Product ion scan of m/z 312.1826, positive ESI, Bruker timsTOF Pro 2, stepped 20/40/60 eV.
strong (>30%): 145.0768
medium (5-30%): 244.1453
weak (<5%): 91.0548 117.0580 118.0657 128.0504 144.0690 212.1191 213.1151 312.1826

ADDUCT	[M+H]+
FORMULA	C17H21N5O
DIAGNOSTIC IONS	91.0548 = benzyl/tropylium
SMILES	COC1CC(c2ncc[nH]2)N(Cc2ccc3c(c2)ncn3C)C1
